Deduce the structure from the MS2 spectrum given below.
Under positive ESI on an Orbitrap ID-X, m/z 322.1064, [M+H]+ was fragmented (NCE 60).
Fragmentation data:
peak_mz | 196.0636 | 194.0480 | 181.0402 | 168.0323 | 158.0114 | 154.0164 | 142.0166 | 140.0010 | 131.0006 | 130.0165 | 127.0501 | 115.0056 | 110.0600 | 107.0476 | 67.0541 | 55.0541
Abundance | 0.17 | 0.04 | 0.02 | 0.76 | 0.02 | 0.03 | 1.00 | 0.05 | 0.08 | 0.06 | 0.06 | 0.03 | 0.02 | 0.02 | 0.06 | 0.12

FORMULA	C14H16ClN5O2
SMILES	COc1cnc(OC2CCN(c3ncc(Cl)cn3)CC2)nc1
